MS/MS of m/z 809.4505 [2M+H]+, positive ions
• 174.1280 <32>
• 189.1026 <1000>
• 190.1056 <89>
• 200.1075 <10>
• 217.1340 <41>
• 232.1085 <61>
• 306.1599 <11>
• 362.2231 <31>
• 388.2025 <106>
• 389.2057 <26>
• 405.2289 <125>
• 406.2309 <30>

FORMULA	C24H28N4O2
PRECURSOR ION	C48H57N8O4+
FRAGMENTS	405.2289 C24H29N4O2+; 388.2025 C24H26N3O2+; 189.1026 C11H13N2O+
SMILES	CC(NC(=O)c1cc2cc(C(C)(C)C)ccc2[nH]1)c1cccc(N2CCNC2=O)c1
INSTRUMENT	Bruker timsTOF Pro 2
COLLISION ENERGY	40 eV
CCS	286.8
